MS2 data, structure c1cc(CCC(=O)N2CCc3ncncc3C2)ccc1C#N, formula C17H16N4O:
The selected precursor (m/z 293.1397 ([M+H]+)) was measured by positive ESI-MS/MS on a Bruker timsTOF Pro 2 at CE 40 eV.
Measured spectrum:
107.060 79 C6H7N2+
109.078 58 C6H9N2+
116.051 62 C8H6N+
119.062 100 C7H7N2+
130.066 22 C9H8N+
136.089 99 C7H10N3+
Ion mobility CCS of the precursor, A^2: 161.2
